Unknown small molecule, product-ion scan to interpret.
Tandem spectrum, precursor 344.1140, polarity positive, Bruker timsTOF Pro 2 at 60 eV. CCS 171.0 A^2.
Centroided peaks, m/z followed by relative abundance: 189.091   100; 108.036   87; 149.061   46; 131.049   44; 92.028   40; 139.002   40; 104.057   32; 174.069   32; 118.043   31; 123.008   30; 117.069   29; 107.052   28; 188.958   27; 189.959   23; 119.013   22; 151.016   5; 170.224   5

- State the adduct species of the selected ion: [M+H]+
- Assigned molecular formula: C18H17NO6
- Structural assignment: C1(c2cccc3c2OCCO3)CCCN1C(=O)c1cc(C(=O)O)co1
- Name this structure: 5-[2-(2,3-dihydro-1,4-benzodioxin-5-yl)pyrrolidine-1-carbonyl]furan-3-carboxylic acid
